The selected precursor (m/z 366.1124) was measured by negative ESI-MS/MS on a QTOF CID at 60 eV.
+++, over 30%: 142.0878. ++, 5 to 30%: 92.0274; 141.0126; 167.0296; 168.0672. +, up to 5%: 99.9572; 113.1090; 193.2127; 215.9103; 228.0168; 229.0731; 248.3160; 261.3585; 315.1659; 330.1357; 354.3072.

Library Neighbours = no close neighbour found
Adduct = [M-H]-
Neutral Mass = 367.1187
Candidate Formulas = C17H22FN3OS2 (+2.3 ppm), C16H27ClFNOS2 (-2.7 ppm), C18H22ClNO5 (+2.8 ppm), C20H13N7O (+4.1 ppm), C12H22F4NO5P (+6.8 ppm); 97 CHNOPSFCl formulas within 10 ppm
Formula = C18H22ClNO5
Name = 4-[2-(9-chloro-3,4-dihydro-2H-1,5-benzodioxepin-7-yl)acetamido]cyclohexane-1-carboxylic acid
Smiles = O=C(Cc1cc(Cl)c2c(c1)OCCCO2)NC1CCC(C(=O)O)CC1
